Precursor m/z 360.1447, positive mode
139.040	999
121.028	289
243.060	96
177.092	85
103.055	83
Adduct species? [M+H]+. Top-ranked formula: C19H21NO6. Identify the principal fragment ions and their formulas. 177.092 C11H13O2+, 139.040 C7H7O3+, 121.028 C7H5O2+, 103.055 C8H7+. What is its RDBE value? 10. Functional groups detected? carboxylic acid; amide; benzene ring; furan. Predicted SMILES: CCOc1cccc2c1OCC(C(=O)NCc1cc(C(=O)O)c(C)o1)C2. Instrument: Bruker timsTOF Pro 2. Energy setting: 40 eV. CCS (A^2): 177.6.
